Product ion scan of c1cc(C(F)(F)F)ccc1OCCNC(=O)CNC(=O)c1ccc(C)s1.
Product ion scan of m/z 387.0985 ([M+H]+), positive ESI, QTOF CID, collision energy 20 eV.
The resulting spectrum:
125.006(59%), 127.002(3%), 154.033(29%), 182.028(100%), 184.024(5%), 206.079(12%), 225.070(11%)
CCS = 183.2
